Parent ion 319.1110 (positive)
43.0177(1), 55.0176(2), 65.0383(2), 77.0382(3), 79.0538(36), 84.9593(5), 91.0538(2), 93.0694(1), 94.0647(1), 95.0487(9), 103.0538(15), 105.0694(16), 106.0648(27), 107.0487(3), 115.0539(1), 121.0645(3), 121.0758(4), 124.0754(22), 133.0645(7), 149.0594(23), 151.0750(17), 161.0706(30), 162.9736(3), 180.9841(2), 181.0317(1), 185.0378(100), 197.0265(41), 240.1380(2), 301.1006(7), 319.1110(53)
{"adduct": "[M+H]+", "formula": "C16H18N2O3S", "diagnostic_ions": "77.0382 = phenyl", "smiles": "Cc1cccnc1CNS(=O)(=O)c1ccc2c(c1)CC(C)O2", "instrument": "Orbitrap ID-X", "collision_energy": "merged NCE 20/30/60"}
